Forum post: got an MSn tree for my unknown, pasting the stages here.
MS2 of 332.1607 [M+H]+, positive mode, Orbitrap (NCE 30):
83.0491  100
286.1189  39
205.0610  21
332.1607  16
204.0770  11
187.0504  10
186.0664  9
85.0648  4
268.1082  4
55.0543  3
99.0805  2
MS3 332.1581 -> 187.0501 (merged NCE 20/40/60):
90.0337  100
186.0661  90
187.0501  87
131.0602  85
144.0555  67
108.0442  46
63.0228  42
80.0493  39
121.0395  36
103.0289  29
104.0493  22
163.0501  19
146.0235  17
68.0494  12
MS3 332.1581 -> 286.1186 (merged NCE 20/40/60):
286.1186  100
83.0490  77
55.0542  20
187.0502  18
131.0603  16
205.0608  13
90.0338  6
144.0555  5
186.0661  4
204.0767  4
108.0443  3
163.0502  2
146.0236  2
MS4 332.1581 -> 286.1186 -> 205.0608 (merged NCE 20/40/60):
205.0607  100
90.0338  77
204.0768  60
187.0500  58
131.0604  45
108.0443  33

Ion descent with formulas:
C17H22N3O4+ -(C7H15NO2)-> C10H7N2O2+
C17H22N3O4+ -(C2H6O)-> C15H16N3O3+
Formula	C17H21N3O4
Smiles	CCOC1COCCC1NC(=O)c1cccn2c(=O)cc(C)nc12
